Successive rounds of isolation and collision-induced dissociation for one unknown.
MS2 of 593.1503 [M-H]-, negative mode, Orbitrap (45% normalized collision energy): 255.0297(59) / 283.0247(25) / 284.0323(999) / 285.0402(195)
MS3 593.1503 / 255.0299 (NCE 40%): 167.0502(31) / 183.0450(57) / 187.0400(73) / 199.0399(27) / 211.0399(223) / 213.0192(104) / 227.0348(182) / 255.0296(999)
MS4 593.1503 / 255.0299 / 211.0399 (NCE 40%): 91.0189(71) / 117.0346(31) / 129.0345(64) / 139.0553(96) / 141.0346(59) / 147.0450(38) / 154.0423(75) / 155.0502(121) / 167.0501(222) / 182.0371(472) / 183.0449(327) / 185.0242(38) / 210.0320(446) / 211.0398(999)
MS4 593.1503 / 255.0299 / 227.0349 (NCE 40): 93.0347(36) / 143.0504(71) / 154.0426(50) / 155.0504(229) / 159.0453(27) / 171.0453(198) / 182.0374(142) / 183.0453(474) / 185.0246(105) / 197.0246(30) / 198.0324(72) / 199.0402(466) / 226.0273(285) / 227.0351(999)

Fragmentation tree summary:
C27H29O15-, minus C13H22O10 gives C14H7O5-, minus CO2 gives C13H7O3-
C27H29O15-, minus C13H22O10 gives C14H7O5-, minus CO gives C13H7O4-
{"formula": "C27H30O15", "np_class": "Shikimates and Phenylpropanoids > Flavonoids", "smiles": "c1cc(O)ccc1-c1oc2cc(O)cc(O)c2c(=O)c1OC1OC(C)C(O)C(O)C1OC1OC(CO)C(O)C(O)C1O", "name": "Kaempferol-3-O-glucosyl(1-2)rhamnoside", "reported_from": "Ginkgo biloba"}
